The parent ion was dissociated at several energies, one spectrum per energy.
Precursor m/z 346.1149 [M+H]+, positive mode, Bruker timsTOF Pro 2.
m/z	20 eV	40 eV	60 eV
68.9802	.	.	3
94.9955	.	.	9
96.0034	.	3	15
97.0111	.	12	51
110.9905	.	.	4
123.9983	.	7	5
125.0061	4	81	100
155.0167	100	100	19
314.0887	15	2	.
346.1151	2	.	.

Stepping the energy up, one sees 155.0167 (C7H7O2S+) lose its lead to 125.0061 (C6H5OS+).
{"fragments": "314.0887 C14H20NO3S2+; 155.0167 C7H7O2S+; 125.0061 C6H5OS+; 97.0111 C5H5S+; 96.0034 C5H4S+", "formula": "C15H23NO4S2", "smiles": "C(OC)c1csc(C(=O)N2CCS(=O)(=O)CC2C(C)(C)C)c1"}
